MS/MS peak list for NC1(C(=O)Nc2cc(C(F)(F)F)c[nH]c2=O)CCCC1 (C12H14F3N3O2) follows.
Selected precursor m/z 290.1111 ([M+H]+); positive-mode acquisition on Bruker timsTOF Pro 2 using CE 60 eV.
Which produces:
intense [above 30% of base peak]: m/z 84.081
moderate [5-30%]: m/z 67.055
faint [below 5%]: m/z 141.025; 65.039
